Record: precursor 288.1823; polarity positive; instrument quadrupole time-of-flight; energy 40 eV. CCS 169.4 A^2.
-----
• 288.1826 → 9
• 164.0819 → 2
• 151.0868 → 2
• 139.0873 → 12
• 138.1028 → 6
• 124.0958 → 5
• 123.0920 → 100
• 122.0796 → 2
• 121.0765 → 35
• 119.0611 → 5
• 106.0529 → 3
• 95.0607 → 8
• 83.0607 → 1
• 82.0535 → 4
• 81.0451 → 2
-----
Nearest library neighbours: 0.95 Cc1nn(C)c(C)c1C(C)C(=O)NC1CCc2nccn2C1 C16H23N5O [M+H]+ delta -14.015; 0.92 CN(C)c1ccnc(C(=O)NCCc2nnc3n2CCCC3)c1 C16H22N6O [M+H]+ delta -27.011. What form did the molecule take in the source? [M+H]+. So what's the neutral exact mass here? 287.1746. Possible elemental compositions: C15H21N5O (+1.4 ppm), C12H22FN5O2 (-2.5 ppm), C10H21F4N5 (+6.0 ppm); 9 CHNOPSFCl formulas within 10 ppm. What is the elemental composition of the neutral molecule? C15H21N5O. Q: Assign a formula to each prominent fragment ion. 139.0873 C7H11N2O+, 138.1028 C7H12N3+, 123.0920 C7H11N2+, 121.0765 C7H9N2+, 119.0611 C7H7N2+, 106.0529 C6H6N2+, 95.0607 C5H7N2+, 82.0535 C4H6N2+. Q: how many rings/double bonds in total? 8. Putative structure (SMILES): Cc1nn(C)c(C)c1CC(=O)NC1CCc2nccn2C1.
